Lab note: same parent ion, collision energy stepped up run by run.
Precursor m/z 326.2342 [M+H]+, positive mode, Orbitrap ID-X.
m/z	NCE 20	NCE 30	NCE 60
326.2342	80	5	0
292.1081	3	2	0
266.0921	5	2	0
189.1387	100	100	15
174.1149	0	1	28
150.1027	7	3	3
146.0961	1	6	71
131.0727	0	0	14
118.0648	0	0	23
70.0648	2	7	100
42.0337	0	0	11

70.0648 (C4H8N+) becomes the base peak at high energy, while 189.1387 (C12H17N2+) holds that role at low energy.
{"formula": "C19H27N5", "smiles": "Cc1ccccc1N1CCN(CCc2nnc3n2CCCC3)CC1", "name": "Dapiprazole"}
